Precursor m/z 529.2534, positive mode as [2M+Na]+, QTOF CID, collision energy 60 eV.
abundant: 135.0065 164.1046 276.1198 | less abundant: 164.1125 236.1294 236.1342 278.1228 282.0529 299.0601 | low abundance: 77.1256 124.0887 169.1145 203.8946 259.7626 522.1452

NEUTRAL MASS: 253.1314
FORMULA: C13H19NO4
FRAGMENTS: 276.1198 C13H19NNaO4+, 164.1046 C8H15NNaO+, 135.0065 C7H3O3+
GROUPS: carboxylic acid; amide
SMILES: OC(=O)C1CC1C(=O)N(CC1CCOC1)C1CC1
